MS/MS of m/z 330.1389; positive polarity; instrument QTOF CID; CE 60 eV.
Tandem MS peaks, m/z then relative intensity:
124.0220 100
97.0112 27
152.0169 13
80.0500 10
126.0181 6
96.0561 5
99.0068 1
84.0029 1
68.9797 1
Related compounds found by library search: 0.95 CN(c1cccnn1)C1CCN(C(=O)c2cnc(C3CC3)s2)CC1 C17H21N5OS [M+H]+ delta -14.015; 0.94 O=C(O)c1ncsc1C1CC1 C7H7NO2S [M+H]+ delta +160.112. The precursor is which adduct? [M+H]+. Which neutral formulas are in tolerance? C16H19N5OS (+1.8 ppm), C10H22Cl2FN7 (+5.6 ppm), C18H20ClN3O (+6.5 ppm); 46 CHNOPSFCl formulas within 10 ppm. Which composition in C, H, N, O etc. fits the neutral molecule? C16H19N5OS. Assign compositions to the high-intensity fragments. 152.0169 C7H6NOS+; 124.0220 C6H6NS+; 96.0561 C4H6N3+; 80.0500 C5H6N+. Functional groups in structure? amide, piperidine, thiazole. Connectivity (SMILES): O=C(c1cnc(C2CC2)s1)N1CCC(Nc2cccnn2)CC1. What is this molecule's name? N-[1-(2-cyclopropyl-1,3-thiazole-5-carbonyl)piperidin-4-yl]pyridazin-3-amine.
